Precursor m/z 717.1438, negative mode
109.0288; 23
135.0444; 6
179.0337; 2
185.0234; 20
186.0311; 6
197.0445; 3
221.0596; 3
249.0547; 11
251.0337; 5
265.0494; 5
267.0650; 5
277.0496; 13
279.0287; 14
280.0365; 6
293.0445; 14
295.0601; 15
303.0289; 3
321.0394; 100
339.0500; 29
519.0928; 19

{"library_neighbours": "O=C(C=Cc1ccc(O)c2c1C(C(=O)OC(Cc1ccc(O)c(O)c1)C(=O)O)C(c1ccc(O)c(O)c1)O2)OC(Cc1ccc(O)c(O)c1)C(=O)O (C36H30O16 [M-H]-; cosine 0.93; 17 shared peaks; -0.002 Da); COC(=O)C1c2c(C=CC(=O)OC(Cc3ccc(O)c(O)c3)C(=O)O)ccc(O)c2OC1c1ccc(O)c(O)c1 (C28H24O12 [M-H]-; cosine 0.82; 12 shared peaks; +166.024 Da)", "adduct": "[M-H]-", "neutral_mass": "718.1534", "formula": "C36H30O16", "fragments": "519.0928 C27H19O11-, 339.0500 C18H11O7-, 321.0394 C18H9O6-, 185.0234 C11H5O3-, 109.0288 C6H5O2-", "rdbe": "22", "class": "Phenylpropanoids and polyketides > Stilbenes", "smiles": "Oc1ccc(C=C(C(=O)OC(Cc2ccc(O)c(O)c2)C(=O)O)c2c(C=CC(=O)OC(Cc3ccc(O)c(O)c3)C(=O)O)ccc(O)c2O)cc1O", "name": "Salvianolic acid E", "reported_from": "Salvia miltiorrhiza", "instrument": "Orbitrap ID-X", "collision_energy": "merged NCE 15/20/30/60"}
